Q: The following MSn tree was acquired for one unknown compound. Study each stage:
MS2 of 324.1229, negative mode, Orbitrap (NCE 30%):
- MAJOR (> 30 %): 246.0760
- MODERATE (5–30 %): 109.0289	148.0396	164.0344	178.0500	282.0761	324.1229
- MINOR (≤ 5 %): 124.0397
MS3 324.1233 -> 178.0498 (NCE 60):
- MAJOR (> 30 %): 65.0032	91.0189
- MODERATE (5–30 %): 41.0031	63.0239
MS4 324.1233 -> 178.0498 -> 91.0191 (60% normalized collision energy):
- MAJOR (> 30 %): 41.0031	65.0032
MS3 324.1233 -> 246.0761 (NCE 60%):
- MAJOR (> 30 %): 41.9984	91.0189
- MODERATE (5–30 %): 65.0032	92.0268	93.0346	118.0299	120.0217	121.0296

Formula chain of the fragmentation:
C19H18NO4- -(C10H10O)-> C9H8NO3- -(C3H5NO2)-> C6H3O-
C19H18NO4- -(C6H6)-> C13H12NO4-
1. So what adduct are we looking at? [M-H]-
2. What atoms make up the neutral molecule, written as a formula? C19H19NO4
3. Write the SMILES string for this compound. O=C(NCC(O)(c1ccccc1)C1CC1)c1ccc2c(c1)OCO2
